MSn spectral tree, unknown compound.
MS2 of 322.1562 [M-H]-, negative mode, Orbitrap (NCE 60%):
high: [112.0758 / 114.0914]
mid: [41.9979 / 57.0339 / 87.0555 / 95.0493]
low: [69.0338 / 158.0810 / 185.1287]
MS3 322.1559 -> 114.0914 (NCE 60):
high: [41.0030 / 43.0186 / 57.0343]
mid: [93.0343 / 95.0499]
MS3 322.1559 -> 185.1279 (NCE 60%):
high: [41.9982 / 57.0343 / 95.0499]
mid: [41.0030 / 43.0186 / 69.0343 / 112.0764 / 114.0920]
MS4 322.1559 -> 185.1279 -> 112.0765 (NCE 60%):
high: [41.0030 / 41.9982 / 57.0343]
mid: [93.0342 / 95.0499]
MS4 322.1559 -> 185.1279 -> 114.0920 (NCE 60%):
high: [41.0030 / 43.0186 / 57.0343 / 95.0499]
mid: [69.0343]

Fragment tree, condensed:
C16H21FN3O3- -(C10H9FN2O2)-> C6H12NO-
Composition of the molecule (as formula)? C16H22FN3O3. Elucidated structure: CCNC(=O)NC1CCCC(OC(=O)Nc2ccc(F)cc2)C1.
